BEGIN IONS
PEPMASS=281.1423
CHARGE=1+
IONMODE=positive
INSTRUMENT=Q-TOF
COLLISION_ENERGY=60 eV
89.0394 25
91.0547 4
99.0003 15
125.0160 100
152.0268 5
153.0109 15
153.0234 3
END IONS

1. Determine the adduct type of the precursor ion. [M+H]+
2. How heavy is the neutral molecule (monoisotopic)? 280.1342
3. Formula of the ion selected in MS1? C15H22ClN2O+
4. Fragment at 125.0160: C7H6Cl+
5. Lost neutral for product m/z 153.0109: C7H16N2
6. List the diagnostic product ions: 125.0160 = chlorobenzyl
7. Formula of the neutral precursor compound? C15H21ClN2O
8. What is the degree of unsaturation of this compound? 6
9. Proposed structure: Cc1cc(Cl)cc(C(=O)NC(CN)C2CCCC2)c1
